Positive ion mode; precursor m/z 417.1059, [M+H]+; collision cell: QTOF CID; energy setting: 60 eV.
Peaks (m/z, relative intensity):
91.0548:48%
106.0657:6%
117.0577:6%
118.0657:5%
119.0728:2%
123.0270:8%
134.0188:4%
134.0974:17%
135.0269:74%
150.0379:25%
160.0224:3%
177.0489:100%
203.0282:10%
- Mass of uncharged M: 416.0977
- Which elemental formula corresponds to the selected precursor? C19H21N4O3S2+
- Formula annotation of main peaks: 203.0282 C10H7N2OS+, 177.0489 C9H9N2S+, 160.0224 C9H6NS+, 150.0379 C8H8NS+, 118.0657 C8H8N+, 117.0577 C8H7N+, 106.0657 C7H8N+, 91.0548 C7H7+
- Determine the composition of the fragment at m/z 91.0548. C7H7+
- How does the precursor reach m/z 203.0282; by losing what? C9H14N2O2S
- Signature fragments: 91.0548 = benzyl/tropylium
- What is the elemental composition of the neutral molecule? C19H20N4O3S2
- Equivalents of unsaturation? 12
- What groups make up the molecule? sulfonamide, urea, benzene ring, thiazole
- SMILES: CN(C)S(=O)(=O)c1ccc(CNC(=O)Nc2ncc(-c3ccccc3)s2)cc1
